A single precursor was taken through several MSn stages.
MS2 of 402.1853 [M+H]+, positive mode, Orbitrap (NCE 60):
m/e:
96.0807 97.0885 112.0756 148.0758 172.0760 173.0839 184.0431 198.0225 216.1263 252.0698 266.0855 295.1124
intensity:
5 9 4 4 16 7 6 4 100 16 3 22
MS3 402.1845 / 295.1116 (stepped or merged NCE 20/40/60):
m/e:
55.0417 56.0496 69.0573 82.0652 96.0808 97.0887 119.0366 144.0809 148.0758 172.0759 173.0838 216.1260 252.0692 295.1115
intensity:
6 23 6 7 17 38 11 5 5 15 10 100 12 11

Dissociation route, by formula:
C21H28N3O3S+, minus C7H9N gives C14H19N2O3S+
Formula	C21H27N3O3S
Smiles	Cc1cccc(CCN2CCC(C(=O)c3ccc(NS(C)(=O)=O)cc3)CC2)n1
